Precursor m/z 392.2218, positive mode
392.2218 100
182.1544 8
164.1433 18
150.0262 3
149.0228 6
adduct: [M]+
formula: C25H30NO3+
fragments: 182.1544 C11H20NO+; 164.1433 C11H18N+; 149.0228 C8H5O3+
name: Trospium
smiles: O=C(OC1CC2CCC(C1)[N+]21CCCC1)C(O)(c1ccccc1)c1ccccc1
instrument: Orbitrap ID-X
collision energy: NCE 20%
